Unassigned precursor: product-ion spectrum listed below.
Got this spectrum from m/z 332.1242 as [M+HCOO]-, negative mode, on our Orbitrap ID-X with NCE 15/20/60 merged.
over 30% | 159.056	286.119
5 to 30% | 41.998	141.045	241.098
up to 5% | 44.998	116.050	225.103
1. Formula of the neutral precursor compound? C15H17N3O3
2. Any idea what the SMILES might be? N1(C(=O)c2cccc3cc[nH]c23)CCC(O)(C(N)=O)CC1
3. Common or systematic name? 4-hydroxy-1-(1H-indole-7-carbonyl)piperidine-4-carboxamide
